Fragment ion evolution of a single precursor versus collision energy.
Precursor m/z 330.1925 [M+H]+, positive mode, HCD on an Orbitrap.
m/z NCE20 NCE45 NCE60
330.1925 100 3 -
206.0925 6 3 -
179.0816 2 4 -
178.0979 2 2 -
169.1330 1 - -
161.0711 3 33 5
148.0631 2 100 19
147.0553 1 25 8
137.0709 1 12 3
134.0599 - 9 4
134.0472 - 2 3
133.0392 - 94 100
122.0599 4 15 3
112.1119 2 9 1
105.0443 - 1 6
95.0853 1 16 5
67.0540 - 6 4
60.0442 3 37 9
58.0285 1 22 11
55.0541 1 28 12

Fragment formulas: 95.0853 C7H11+; 60.0442 C2H6NO+; 58.0285 C2H4NO+; 55.0541 C4H7+
Molecular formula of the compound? C17H23N5O2
Write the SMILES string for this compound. COc1ccc(-c2cn(CC(=O)NC3CCCCCC3)nn2)cn1
